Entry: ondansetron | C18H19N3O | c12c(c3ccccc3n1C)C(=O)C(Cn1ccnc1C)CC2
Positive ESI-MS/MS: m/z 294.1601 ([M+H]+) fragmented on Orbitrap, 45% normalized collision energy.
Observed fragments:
169.089 6 C12H11N+
170.096 100 C12H12N+
182.097 6 C13H12N+
184.112 65 C13H14N+
212.107 5 C14H14NO+
